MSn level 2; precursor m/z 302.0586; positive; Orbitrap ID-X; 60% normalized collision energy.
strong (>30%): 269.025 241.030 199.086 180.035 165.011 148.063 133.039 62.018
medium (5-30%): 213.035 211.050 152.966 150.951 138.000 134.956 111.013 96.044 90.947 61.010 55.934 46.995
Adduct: [M+H]+
Neutral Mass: 301.0521
Formula: C14H11N3O3S
Fragments: 269.025 C13H7N3O2S+, 180.035 C8H8N2OS+, 165.011 C7H5N2OS+, 148.063 C8H8N2O+, 133.039 C7H5N2O+
Groups: carboxylic acid; methoxy; benzene ring; pyridine; imidazole
Name: 2-[(6-methoxy-1H-1,3-benzodiazol-2-yl)sulfanyl]pyridine-3-carboxylic acid
Smiles: COc1ccc2nc(Sc3ncccc3C(=O)O)[nH]c2c1
